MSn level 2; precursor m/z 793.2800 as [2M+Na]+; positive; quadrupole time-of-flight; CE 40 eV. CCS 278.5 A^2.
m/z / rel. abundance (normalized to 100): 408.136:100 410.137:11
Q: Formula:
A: C20H23N3O3S
